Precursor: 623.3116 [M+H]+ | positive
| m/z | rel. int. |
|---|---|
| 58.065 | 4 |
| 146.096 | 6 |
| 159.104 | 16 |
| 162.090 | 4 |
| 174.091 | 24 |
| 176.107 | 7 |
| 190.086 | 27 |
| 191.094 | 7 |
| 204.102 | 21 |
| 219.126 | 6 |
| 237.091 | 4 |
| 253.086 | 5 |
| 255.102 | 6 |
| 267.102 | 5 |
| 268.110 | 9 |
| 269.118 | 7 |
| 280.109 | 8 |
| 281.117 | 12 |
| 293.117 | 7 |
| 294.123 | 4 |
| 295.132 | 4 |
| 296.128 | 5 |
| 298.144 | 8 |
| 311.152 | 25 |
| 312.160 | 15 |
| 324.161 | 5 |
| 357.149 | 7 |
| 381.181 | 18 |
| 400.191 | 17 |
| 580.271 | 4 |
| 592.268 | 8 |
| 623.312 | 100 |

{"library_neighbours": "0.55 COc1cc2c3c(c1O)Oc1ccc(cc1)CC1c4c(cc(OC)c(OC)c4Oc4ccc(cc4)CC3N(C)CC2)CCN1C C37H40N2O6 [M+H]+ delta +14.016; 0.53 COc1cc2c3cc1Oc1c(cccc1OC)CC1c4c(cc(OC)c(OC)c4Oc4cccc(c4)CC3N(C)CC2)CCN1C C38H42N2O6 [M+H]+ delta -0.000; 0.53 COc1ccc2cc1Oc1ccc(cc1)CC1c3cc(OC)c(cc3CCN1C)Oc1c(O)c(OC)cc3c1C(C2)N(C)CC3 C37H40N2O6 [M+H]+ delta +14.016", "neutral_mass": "622.3043", "formula": "C38H42N2O6", "fragments": "592.268 C37H38NO6+; 580.271 C36H38NO6+; 58.065 C3H8N+", "class": "Organic oxygen compounds / Organooxygen compounds", "groups": "methoxy; tertiary amine; benzene ring", "name": "Cycleanine", "smiles": "COc1cc2c3c(c1OC)Oc1ccc(cc1)CC1c4c(cc(OC)c(OC)c4Oc4ccc(cc4)CC3N(C)CC2)CCN1C", "main_family": "Menispermaceae", "instrument": "Orbitrap ID-X", "collision_energy": "stepped or merged NCE 20/45/60"}
